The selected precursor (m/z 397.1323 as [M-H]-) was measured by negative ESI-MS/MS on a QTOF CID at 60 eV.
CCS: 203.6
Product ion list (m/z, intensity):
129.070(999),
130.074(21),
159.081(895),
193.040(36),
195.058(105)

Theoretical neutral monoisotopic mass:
398.1397
Candidate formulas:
C22H23ClN2O3 (-0.4 ppm), C10H17F3N10O4 (+2.4 ppm), C20H19F5N2O (-5.5 ppm), C16H25ClF2N2O5 (-6.1 ppm); 148 CHNOPSFCl formulas within 10 ppm
Formula:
C22H23ClN2O3
Give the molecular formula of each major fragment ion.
195.058 C11H12ClO-, 159.081 C11H11O-, 129.070 C10H9-
Structural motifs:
amide, lactam, benzene ring, aryl chloride
In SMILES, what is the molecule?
CN1C(=O)CCc2cc(NC(=O)C3(c4ccc(Cl)cc4)CCOCC3)ccc21
